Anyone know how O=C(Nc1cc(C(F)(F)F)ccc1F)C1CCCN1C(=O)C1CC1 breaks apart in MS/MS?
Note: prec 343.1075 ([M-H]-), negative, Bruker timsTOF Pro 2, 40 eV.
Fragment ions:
m/z 98.0041 | 20 / 146.0052 | 91 / 156.0263 | 26 / 166.0112 | 316 "C8H2F2NO-" / 175.0252 | 124 / 186.0172 | 1000 "C8H3F3NO-" / 295.0711 | 125 "C14H10F3N2O2-"
